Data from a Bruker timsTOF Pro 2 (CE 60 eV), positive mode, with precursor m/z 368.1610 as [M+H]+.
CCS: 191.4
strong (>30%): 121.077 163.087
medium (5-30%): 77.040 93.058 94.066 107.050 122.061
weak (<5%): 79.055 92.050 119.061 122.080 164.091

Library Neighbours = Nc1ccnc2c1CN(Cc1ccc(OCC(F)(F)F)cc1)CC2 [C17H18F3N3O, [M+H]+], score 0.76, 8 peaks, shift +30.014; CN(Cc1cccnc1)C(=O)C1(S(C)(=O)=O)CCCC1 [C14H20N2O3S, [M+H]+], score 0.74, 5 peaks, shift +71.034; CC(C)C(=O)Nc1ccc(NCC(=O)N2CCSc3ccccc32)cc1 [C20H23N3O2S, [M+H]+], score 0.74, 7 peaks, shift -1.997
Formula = C20H21N3O4
Precursor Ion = C20H22N3O4+
Fragments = 163.087 C9H11N2O+; 122.061 C7H8NO+; 121.077 C7H9N2+; 107.050 C7H7O+; 93.058 C6H7N+
Diagnostic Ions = 77.040 = phenyl
Smiles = CC(=O)Nc1ccc(N2CC(C(=O)NCc3cccc(O)c3)CC2=O)cc1
